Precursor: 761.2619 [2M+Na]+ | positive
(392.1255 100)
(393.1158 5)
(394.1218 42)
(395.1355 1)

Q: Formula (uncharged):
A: C19H20ClN5O
Q: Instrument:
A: Bruker timsTOF Pro 2
Q: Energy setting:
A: stepped 20/40/60 eV
Q: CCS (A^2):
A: 258.0
